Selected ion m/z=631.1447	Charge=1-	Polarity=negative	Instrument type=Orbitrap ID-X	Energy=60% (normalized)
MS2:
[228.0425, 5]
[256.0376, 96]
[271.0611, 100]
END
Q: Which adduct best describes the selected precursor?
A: [M+Cl]-
Q: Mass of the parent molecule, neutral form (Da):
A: 596.1741
Q: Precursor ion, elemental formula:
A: C27H32ClO15-
Q: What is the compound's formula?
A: C27H32O15
Q: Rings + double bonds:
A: 12
Q: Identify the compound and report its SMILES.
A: COc1cc(OC2OC(COC3OC(CO)C(O)C(O)C3O)C(O)C(O)C2O)c2c(c1)cc(O)c1c(=O)cc(C)oc12
Q: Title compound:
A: Isorubrofusarin-6-O-|A-gentiobioside
Q: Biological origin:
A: Senna tora, Senna obtusifolia
